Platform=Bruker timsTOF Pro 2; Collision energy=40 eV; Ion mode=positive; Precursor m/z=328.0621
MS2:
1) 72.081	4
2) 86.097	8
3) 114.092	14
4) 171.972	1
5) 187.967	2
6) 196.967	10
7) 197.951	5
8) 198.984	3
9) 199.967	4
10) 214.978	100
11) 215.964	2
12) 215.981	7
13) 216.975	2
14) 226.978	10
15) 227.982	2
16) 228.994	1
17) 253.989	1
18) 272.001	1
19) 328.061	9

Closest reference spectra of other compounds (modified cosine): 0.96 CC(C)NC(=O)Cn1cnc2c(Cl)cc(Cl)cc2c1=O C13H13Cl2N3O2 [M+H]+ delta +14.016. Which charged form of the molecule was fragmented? [M+H]+. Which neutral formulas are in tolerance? C14H15Cl2N3O2 (+2.1 ppm), C20H10ClN3 (-4.6 ppm), C15H10ClN5O2 (+7.7 ppm); 87 CHNOPSFCl formulas within 10 ppm. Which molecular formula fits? C14H15Cl2N3O2. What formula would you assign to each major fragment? 226.978 C9H5Cl2N2O+; 214.978 C8H5Cl2N2O+; 198.984 C8H5Cl2N2+; 197.951 C8H2Cl2NO+; 196.967 C8H3Cl2N2+; 114.092 C6H12NO+; 86.097 C5H12N+; 72.081 C4H10N+. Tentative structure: CCC(C)NC(=O)Cn1cnc2c(Cl)cc(Cl)cc2c1=O.
